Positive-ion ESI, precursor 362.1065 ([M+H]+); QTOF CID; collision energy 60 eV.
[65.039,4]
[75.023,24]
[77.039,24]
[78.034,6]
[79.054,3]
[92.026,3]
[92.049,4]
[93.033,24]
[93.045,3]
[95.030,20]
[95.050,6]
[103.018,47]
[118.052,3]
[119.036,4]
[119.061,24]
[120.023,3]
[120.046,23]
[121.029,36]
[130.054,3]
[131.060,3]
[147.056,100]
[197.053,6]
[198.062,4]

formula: C16H13F2N5O3
fragments: 121.029 C7H5O2+, 103.018 C7H3O+, 93.033 C6H5O+, 77.039 C6H5+, 75.023 C6H3+
groups: amide; benzene ring
smiles: NC(=O)c1ccc(OCc2nnnn2-c2ccc(OC(F)F)cc2)cc1
